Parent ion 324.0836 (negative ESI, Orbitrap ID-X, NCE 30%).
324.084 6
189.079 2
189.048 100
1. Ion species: [M-H]-
2. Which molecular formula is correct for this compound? C14H19N3O2S2
3. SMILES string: CCS(=O)(=O)NCCn1nc(-c2ccsc2)cc1C1CC1
